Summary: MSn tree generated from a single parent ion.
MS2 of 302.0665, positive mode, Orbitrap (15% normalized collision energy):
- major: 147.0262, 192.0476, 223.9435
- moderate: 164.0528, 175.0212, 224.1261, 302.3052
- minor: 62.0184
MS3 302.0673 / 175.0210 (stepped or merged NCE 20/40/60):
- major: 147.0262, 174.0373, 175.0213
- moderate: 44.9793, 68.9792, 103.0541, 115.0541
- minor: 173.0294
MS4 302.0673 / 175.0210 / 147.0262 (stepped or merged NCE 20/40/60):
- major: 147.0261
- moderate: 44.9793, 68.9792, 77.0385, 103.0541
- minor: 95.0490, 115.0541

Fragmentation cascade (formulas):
C16H16NOS2+, minus C6H9NS gives C10H7OS+, minus CO gives C9H7S+
1. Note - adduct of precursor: [M+H]+
2. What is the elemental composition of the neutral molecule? C16H15NOS2
3. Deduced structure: O=C1NCCC1(Sc1ccccc1)Sc1ccccc1
